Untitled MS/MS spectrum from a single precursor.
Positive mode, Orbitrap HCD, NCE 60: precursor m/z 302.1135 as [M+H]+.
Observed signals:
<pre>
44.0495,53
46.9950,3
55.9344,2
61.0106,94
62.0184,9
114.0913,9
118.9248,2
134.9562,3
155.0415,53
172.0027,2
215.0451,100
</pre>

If [M+H]+ is correct, the neutral compound is 302.1135 - 1.0073 = 301.1062 Da.
Q: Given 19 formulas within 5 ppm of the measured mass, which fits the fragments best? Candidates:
C13H17F2N3OS +0.6 ppm, 98%
C10H18F3N3O2S -3.2 ppm, 51%
C10H24ClN3OS2 +4.3 ppm, 51%
C9H24N3O2PS2 +4.9 ppm, 51%
C11H22F2NO2PS -4.9 ppm, 67%
Top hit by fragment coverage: C13H17F2N3OS [+0.6 ppm, RDBE 6]
Reading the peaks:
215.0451 C9H9F2N2S+, loss of morpholine (C4H9NO)
114.0913 C6H12NO+, loss of C7H6F2N2S
44.0495 C2H6N+, loss of C11H12F2N2OS
The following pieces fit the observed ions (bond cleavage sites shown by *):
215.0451 *CCNC(=S)Nc1cc(F)cc(F)c1
114.0913 *CCN1CCOCC1
Solution: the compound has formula C13H17F2N3OS and SMILES c1(F)cc(F)cc(NC(=S)NCCN2CCOCC2)c1.
